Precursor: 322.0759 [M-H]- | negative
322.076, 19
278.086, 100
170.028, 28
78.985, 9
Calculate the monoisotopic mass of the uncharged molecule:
323.0827
Possible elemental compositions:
C10H16Cl2FN7 (+1.1 ppm), C15H17NO5S (+1.3 ppm), C8H12ClF2N9O (+3.2 ppm), C8H15ClFN9S (-3.7 ppm), C17H19Cl2NO (-3.7 ppm); 31 CHNOPSFCl formulas within 5 ppm
Neutral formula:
C15H17NO5S
Peak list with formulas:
278.086 C14H16NO3S-; 170.028 C7H8NO2S-; 78.985 CH3O2S-
Which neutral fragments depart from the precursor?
CO2 (carbon dioxide) to 278.086
Any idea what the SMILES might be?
CS(=O)(=O)c1cc(NC(=O)CC2C=CCC2)cc(C(=O)O)c1
Instrument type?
Orbitrap ID-X
Which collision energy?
NCE 20
